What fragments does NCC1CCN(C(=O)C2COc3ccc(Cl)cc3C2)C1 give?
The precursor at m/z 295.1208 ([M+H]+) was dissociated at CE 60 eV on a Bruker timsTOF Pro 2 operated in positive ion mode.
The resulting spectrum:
77.039 <32> <C6H5+>
84.081 <13> <C5H10N+>
102.046 <5> <C8H6+>
103.055 <100> <C8H7+>
111.000 <3> <C6H4Cl+>
131.050 <26> <C9H7O+>
132.057 <43>
139.032 <37> <C8H8Cl+>
Collision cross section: 167.7
